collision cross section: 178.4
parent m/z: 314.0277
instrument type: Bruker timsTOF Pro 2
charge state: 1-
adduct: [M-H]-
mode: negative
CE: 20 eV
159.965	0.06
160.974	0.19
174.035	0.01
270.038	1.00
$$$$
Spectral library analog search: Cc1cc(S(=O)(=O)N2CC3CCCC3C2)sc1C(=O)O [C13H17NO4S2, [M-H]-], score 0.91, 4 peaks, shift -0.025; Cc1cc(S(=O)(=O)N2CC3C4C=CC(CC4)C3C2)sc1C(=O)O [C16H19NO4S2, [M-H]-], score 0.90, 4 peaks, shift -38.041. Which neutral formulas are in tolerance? C9H13ClF2N3O3P (-0.4 ppm), C11H13N3O4S2 (+0.7 ppm), C9H18NO5PS2 (-4.5 ppm), C10H8F2N5O3P (+5.4 ppm); 76 CHNOPSFCl formulas within 10 ppm. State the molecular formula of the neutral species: C11H13N3O4S2. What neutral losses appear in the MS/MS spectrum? CO2 (carbon dioxide) to 270.038. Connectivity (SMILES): Cc1cc(S(=O)(=O)N(C)c2ccn(C)n2)sc1C(=O)O.
